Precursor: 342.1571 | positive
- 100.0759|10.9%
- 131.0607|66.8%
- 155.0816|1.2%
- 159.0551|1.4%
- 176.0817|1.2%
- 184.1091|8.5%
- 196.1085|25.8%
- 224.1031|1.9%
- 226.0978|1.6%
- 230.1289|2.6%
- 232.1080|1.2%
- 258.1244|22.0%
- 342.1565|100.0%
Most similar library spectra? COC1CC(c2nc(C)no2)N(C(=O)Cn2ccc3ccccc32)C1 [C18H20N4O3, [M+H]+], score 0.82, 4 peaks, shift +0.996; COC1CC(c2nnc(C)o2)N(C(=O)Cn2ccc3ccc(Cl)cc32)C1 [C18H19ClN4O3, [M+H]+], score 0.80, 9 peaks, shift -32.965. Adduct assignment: [M+H]+. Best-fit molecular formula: C17H19N5O3. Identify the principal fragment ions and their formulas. 258.1244 C14H16N3O2+; 196.1085 C9H14N3O2+; 184.1091 C8H14N3O2+; 131.0607 C8H7N2+; 100.0759 C5H10NO+. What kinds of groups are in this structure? amide; methoxy; benzene ring; pyrrolidine; pyrazole. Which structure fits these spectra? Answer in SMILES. COC1CC(c2nc(C)no2)N(C(=O)Cn2ncc3ccccc32)C1. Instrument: Bruker timsTOF Pro 2. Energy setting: 20 eV. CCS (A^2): 180.4.
